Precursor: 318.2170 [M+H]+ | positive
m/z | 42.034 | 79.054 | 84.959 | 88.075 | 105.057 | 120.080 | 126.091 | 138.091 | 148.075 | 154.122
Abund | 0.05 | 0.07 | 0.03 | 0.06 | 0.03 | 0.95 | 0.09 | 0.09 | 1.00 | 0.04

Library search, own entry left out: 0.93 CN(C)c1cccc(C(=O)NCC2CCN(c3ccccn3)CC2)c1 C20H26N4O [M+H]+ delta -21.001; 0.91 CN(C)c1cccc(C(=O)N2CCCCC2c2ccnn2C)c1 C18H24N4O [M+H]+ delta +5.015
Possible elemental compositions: C8H25F2N9O2 (-0.6 ppm), C13H28ClN7 (+0.8 ppm), C18H27N3O2 (-1.9 ppm), C13H27F4N3O (+2.2 ppm), C11H24FN9O (+3.0 ppm); 6 CHNOPSFCl formulas within 5 ppm
Molecular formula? C18H27N3O2
functional_groups: amide; tertiary amine; aniline nitrogen; benzene ring; morpholine
Please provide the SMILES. CN(C)c1cccc(C(=O)NCC2(N3CCOCC3)CCC2)c1
Which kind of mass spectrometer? Orbitrap ID-X
CE: 60% (normalized)
